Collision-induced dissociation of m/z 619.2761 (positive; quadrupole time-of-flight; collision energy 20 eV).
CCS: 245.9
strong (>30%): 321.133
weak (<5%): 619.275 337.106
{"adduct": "[2M+Na]+", "neutral_mass": "298.1430", "formula": "C16H18N4O2", "fragments": "321.133 C16H18N4NaO2+"}
